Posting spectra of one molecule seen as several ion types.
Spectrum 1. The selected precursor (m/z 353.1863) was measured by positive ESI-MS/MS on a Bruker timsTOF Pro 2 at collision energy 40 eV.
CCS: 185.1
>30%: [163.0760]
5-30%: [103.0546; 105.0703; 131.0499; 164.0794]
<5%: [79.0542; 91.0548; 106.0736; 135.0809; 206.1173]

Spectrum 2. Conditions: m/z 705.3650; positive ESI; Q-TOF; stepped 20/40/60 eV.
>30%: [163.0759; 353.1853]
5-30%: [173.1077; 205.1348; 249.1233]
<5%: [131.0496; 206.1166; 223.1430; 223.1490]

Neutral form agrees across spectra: 352.1790 from 353.1863 as [M+H]+, 352.1789 from 705.3650 as [2M+H]+.
Molecular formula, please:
C21H24N2O3
Fragment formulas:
from the [M+H]+ precursor, 163.0760 C10H11O2+; 131.0499 C9H7O+; 105.0703 C8H9+; 103.0546 C8H7+; 79.0542 C6H7+
Canonical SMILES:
COc1c(C)cc(C(=O)N2CCNC(=O)CC2c2ccccc2)cc1C
